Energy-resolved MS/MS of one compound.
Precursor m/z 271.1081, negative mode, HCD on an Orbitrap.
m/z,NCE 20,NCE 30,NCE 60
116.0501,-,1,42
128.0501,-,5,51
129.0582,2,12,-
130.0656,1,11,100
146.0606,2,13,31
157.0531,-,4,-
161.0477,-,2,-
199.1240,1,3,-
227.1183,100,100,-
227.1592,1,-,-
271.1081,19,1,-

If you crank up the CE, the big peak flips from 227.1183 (C14H15N2O-) to 130.0656 (C9H8N-).
ADDUCT: [M-H]-
FRAGMENTS: 227.1183 C14H15N2O-; 146.0606 C9H8NO-; 130.0656 C9H8N-; 129.0582 C9H7N-; 128.0501 C9H6N-; 116.0501 C8H6N-
FORMULA: C15H16N2O3
SMILES: c1ccc2c(c1)c(C(=O)O)cn2CC(=O)N1CCCC1
